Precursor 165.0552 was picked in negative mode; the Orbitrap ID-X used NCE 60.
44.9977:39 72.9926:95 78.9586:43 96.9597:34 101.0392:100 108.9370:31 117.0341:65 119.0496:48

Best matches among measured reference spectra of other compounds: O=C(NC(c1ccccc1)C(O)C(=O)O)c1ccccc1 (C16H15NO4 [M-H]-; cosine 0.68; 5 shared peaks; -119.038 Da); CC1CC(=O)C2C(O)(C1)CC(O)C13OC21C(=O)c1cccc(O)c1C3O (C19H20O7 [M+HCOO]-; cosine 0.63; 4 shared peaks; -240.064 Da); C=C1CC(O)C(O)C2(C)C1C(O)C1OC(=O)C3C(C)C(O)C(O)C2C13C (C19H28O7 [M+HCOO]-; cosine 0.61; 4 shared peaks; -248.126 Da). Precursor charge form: [M-H]-. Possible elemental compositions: C7H12F2S (-1.8 ppm), C4H11ClN4O (+2.0 ppm), C9H10O3 (-3.1 ppm). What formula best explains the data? C9H10O3. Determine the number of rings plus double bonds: 5. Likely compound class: Phenylpropanoids and polyketides / Phenylpropanoic acids. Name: DL-3-Phenyllactic acid. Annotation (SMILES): O=C(O)C(O)Cc1ccccc1.
